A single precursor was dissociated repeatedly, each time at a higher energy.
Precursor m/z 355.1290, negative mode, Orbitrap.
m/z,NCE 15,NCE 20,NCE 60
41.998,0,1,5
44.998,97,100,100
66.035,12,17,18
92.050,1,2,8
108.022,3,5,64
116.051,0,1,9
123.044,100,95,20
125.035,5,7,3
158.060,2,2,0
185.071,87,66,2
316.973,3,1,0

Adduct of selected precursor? [M+HCOO]-. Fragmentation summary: 185.071 C11H9N2O-; 123.044 C7H7O2-; 108.022 C6H4O2-; 66.035 C4H4N-. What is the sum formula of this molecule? C18H18N2O3. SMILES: COc1ccccc1OCC#CCNC(=O)Nc1ccccc1.
